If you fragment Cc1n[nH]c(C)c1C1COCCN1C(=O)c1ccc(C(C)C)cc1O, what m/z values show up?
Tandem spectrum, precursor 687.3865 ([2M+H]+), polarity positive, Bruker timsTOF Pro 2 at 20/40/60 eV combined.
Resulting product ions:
**above 30% of base peak** 163.0764 344.1963
**5-30%** 97.0759 182.1288 182.1335 206.1174
**below 5%** 248.1202
Collision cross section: 262.0
